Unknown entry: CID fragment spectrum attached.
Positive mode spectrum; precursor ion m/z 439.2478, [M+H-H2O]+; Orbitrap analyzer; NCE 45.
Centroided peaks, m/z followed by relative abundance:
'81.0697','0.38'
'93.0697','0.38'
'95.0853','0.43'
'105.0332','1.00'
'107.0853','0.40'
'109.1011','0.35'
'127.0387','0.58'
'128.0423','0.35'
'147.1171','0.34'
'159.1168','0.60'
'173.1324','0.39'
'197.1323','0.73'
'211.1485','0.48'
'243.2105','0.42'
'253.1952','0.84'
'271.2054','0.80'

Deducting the [M+H-H2O]+ adduct from the precursor gives 439.2478 + 17.0033 = 456.2511 Da.
Mass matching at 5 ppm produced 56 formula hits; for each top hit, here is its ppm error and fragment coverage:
C27H36O6 -0.2 ppm, 96%
C25H38F2O3S +0.3 ppm, 96%
C22H37ClN4O4 +1.7 ppm, 96%
C20H36N6O4S -1.7 ppm, 96%
C24H37FO7 -2.7 ppm, 96%
Tied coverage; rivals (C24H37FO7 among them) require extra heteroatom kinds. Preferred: C27H36O6, -0.2 ppm, RDBE 10.
Given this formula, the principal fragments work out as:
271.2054 C19H27O+, loss of C8H8O4
253.1952 C19H25+, loss of C8H10O5
197.1323 C15H17+, loss of C12H18O5
159.1168 C12H15+, loss of C15H20O5
105.0332 C7H5O+, loss of C20H30O4; benzoyl
Assigned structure C=C1C(O)C(OC(=O)c2ccccc2)C2C(C)(C(=O)O)CCCC2(C)C1CCC(C)=CCO; molecular formula C27H36O6.
